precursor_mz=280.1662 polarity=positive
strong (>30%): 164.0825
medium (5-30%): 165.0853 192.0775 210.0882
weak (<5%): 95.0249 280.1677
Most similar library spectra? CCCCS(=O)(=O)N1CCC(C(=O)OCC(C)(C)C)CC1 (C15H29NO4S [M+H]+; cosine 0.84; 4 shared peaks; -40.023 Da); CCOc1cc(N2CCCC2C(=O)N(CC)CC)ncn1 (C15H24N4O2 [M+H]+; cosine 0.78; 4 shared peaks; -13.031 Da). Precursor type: [M+H]+. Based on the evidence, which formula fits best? C14H21N3O3. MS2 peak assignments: 210.0882 C9H12N3O3+; 192.0775 C9H10N3O2+; 164.0825 C8H10N3O+; 95.0249 C4H3N2O+. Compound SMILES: CCC(CC)n1nccc1C(=O)NC1(C(=O)O)CCC1. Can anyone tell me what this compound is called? 1-[1-(pentan-3-yl)-1H-pyrazole-5-amido]cyclobutane-1-carboxylic acid. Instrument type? Bruker timsTOF Pro 2. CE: 20 eV. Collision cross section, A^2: 165.6.
